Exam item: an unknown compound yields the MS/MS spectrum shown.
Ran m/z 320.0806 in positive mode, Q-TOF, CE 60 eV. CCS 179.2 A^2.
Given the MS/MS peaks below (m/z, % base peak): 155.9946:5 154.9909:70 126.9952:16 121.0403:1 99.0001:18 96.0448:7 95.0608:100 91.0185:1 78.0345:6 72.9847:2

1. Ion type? [M+H]+
2. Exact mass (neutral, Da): 319.0724
3. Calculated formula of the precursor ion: C15H15ClN3O3+
4. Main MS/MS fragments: 154.9909 C7H4ClO2+; 99.0001 C5H4Cl+; 95.0608 C5H7N2+
5. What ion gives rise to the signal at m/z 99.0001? C5H4Cl+
6. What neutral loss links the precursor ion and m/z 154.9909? C8H11N3O
7. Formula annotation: C15H14ClN3O3
8. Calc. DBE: 10
9. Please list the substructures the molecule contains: amide; phenol; benzene ring; pyridine; aryl chloride
10. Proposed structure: O=C(CCNC(=O)c1ccc(O)c(Cl)c1)Nc1ccncc1
